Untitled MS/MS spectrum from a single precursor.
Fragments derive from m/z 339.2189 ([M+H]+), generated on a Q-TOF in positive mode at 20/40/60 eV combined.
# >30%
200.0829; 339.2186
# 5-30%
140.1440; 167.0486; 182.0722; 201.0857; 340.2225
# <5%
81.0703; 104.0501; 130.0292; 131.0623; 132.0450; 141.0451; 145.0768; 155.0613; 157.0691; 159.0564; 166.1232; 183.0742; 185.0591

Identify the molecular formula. C20H26N4O. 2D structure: Cn1cc(NC(=O)N2CCC3(CCCCC3)C2)c(-c2ccccc2)n1.
